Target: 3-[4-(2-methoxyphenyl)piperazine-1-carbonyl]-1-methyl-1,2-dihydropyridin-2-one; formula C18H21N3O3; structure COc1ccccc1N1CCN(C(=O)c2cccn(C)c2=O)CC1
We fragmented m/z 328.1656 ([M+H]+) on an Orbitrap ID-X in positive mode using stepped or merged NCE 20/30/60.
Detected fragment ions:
53.0384 : 4%
78.0336 : 2%
80.0492 : 9%
96.0442 : 9%
108.0442 : 5%
135.0553 : 9%
136.0393 : 52%
154.0499 : 100%
179.0817 : 58%
205.0975 : 7%
285.1239 : 4%
328.1658 : 65%
